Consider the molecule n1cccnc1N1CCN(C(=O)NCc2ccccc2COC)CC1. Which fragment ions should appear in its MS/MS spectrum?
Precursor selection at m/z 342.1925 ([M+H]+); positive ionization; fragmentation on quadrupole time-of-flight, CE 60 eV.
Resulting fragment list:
79.029 286
80.050 205
91.054 265
95.061 225
105.070 348
122.072 999
148.088 272
149.083 333
Ion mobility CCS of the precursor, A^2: 182.5
